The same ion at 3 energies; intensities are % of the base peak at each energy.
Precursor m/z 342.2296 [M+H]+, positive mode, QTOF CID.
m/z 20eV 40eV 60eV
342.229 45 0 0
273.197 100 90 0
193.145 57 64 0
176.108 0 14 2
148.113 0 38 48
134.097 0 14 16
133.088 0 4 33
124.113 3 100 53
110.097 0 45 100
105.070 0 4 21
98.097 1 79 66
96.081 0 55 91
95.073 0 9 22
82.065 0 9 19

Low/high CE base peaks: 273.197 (C17H25N2O+) / 110.097 (C7H12N+).
Molecular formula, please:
C19H27N5O
Candidate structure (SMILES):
Cc1cccc(C)c1NC(=O)C(C)N1CCC(Cn2ccnn2)CC1
Identify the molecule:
N-(2,6-dimethylphenyl)-2-{4-[(1H-1,2,3-triazol-1-yl)methyl]piperidin-1-yl}propanamide
